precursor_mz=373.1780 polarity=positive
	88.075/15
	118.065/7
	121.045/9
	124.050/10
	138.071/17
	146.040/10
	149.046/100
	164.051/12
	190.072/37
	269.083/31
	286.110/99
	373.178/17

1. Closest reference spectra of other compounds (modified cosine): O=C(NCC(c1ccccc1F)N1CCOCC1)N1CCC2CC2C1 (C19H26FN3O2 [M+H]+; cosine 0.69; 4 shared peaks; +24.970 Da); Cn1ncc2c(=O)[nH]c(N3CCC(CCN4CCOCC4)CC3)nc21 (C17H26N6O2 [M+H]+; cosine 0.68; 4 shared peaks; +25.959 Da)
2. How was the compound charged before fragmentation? [M+H]+
3. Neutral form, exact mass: 372.1710
4. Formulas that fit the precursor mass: C10H22F6N6O2 (-0.3 ppm), C18H29FN2OS2 (+0.5 ppm), C18H21FN6O2 (-0.7 ppm), C21H20N6O (+2.3 ppm), C20H30ClFOS (+4.7 ppm); 43 CHNOPSFCl formulas within 5 ppm
5. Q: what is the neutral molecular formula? C18H21FN6O2
6. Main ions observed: 286.110 C14H13FN5O+; 269.083 C14H10FN4O+; 190.072 C8H8N5O+; 164.051 C9H7FNO+; 149.046 C6H5N4O+; 146.040 C9H5FN+; 138.071 C8H9FN+; 88.075 C4H10NO+
7. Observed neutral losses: C4H9NO (morpholine) to 286.110
8. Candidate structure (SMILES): Cn1ncc2c(=O)[nH]c(NCC(c3ccc(F)cc3)N3CCOCC3)nc21
9. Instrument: Orbitrap ID-X, MSn scans merged into one pseudo-MS2
10. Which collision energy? stepped or merged NCE 15/20/30/40/60
